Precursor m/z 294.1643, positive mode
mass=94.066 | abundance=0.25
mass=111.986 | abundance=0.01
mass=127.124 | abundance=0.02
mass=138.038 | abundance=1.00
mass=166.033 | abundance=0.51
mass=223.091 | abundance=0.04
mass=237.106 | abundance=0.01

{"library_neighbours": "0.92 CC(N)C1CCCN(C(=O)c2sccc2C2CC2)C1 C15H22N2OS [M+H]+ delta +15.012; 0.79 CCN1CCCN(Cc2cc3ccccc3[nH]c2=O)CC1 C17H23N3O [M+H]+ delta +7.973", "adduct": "[M+H]+", "formula": "C15H23N3OS", "precursor_ion": "C15H24N3OS+", "smiles": "CCC1CN(C(=O)c2cnc(CC3CC3)s2)CC(C)N1", "instrument": "Bruker timsTOF Pro 2", "collision_energy": "40 eV", "ccs": "178.4"}
